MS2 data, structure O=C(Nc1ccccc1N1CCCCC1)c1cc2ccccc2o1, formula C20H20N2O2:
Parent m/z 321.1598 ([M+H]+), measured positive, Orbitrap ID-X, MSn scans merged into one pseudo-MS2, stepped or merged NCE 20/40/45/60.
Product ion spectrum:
89.038  65 "C7H5+" | 91.054  25 "C7H7+" | 145.028  62 "C9H5O2+" | 156.068  29 "C10H8N2+" | 171.092  83 "C11H11N2+" | 173.107  30 "C11H13N2+" | 175.123  68 "C11H15N2+" | 321.160  100 "C20H21N2O2+"
